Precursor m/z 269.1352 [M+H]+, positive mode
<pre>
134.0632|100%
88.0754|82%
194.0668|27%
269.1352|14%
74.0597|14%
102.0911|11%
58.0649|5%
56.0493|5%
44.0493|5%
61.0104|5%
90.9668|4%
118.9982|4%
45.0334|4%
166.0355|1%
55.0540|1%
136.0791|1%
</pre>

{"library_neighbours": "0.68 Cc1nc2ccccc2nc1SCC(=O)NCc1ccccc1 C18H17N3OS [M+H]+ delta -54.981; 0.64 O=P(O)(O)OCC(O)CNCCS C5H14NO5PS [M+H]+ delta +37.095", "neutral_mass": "268.1279", "formula": "C10H24N2O2S2", "fragments": "194.0668 C7H16NOS2+; 134.0632 C5H12NOS+; 88.0754 C4H10NO+", "smiles": "CN(CCO)CCSSCCN(C)CCO", "instrument": "Orbitrap ID-X", "collision_energy": "stepped or merged NCE 20/30/60"}
